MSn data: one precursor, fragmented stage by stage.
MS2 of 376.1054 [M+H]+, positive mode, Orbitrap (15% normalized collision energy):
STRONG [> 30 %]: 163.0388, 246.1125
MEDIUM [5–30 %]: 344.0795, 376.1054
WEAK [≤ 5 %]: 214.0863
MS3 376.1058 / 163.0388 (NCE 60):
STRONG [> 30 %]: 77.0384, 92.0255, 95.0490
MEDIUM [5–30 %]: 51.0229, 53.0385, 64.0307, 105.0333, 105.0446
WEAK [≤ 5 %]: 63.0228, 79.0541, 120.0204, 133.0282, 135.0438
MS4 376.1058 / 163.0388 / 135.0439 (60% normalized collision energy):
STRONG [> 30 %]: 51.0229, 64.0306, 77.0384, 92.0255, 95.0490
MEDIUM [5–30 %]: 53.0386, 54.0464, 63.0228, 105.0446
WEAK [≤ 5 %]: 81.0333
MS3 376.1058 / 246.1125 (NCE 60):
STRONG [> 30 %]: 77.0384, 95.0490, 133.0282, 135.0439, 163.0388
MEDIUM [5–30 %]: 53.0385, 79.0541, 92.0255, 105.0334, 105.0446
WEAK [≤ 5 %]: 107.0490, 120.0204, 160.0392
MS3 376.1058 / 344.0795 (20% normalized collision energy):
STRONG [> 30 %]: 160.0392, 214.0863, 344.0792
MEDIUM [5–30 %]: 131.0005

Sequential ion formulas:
C18H19ClN3O4+, minus C9H12ClN3O gives C9H7O3+, minus CO gives C8H7O2+
C18H19ClN3O4+, minus C4H3ClN2O gives C14H16NO3+
C18H19ClN3O4+, minus CH4O gives C17H15ClN3O3+
{"formula": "C18H18ClN3O4", "smiles": "COC(=O)c1ccccc1C(=O)N1CCCC(Oc2ncc(Cl)cn2)C1"}
